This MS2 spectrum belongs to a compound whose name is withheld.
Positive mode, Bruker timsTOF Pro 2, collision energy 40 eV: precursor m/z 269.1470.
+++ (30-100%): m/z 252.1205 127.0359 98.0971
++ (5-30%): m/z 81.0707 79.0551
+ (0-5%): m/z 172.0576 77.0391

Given [M+H]+, one obtains M = 269.1470 - 1.0073 = 268.1397 Da.
Accurate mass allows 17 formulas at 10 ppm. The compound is C14H18F2N2O (+3.7 ppm, 6 rings plus double bonds).
Assign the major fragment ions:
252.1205 C14H16F2NO+, loss of ammonia (H3N)
127.0359 C7H5F2+, loss of C7H14N2O
98.0971 C6H12N+, loss of C8H7F2NO
81.0707 C6H9+, loss of C8H10F2N2O
Formula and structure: C14H18F2N2O; NCC1CCCCN1C(=O)Cc1ccc(F)cc1F
